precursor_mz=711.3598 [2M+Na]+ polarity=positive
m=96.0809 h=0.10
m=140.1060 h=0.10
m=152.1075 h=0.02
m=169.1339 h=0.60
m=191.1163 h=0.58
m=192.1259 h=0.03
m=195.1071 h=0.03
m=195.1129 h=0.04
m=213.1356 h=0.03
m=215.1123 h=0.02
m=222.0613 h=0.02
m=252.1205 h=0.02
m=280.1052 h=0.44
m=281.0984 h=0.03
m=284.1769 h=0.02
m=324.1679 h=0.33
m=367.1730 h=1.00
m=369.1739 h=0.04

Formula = C18H24N4O3
Fragments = 280.1052 C14H15N3NaO2+; 191.1163 C9H16N2NaO+; 169.1339 C9H17N2O+
Groups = amide, alcohol, benzene ring, piperidine
Smiles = Cc1ccc(-c2noc(N3CCCC(O)(CC(=O)N(C)C)C3)n2)cc1
Instrument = Bruker timsTOF Pro 2
Collision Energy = 60 eV
Ccs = 254.7
